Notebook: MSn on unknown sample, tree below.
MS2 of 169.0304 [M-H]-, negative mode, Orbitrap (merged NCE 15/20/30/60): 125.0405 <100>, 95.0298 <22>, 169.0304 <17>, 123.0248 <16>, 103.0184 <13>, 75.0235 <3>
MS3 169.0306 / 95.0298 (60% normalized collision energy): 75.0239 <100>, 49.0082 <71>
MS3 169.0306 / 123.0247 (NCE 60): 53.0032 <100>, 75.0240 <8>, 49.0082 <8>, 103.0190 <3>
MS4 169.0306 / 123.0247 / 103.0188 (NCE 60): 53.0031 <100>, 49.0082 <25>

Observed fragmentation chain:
C8H6FO3-, minus C2H2O3 gives C6H4F-
C8H6FO3-, minus CH2O2 gives C7H4FO-, minus FH gives C7H3O-
{"formula": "C8H7FO3", "smiles": "O=C(O)C(O)c1ccc(F)cc1", "name": "4-Fluoromandelic acid"}
